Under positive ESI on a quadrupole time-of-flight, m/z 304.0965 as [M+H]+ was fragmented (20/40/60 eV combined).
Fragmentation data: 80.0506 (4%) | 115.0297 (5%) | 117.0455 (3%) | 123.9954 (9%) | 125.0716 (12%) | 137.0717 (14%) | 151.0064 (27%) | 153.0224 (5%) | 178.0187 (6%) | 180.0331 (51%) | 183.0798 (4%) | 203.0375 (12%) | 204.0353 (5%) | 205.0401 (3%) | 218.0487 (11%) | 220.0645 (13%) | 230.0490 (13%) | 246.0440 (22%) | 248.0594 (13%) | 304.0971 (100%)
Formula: C14H14ClN5O
Smiles: Cc1noc(C2CCN(c3ncc(Cl)c(C)c3C#N)C2)n1
